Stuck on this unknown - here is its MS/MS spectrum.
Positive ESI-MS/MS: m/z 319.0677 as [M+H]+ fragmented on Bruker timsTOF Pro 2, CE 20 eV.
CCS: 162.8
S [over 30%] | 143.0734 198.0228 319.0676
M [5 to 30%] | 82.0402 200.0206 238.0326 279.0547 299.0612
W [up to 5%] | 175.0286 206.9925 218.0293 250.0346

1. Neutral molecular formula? C11H12F2N4O3S
2. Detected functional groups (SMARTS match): sulfonamide; benzene ring
3. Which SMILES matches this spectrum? CN(Cc1nnc[nH]1)S(=O)(=O)c1ccccc1OC(F)F
